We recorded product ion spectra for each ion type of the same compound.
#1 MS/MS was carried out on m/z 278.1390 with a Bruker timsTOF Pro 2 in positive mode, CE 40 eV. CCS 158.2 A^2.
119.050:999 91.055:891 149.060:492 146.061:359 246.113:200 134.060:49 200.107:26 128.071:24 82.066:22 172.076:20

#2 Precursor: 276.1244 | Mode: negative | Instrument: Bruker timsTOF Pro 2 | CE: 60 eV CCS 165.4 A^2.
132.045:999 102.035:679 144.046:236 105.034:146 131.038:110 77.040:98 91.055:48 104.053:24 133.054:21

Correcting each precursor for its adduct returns 277.1317 from 278.1390 as [M+H]+; 277.1317 from 276.1244 as [M-H]-.
Q: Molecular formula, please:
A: C15H19NO4
Q: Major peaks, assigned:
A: from the [M+H]+ precursor, 246.113 C14H16NO3+, 149.060 C9H9O2+, 146.061 C9H8NO+, 119.050 C8H7O+, 91.055 C7H7+
Q: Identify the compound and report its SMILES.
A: COCc1ccccc1C(=O)N1CCCC(C(=O)O)C1
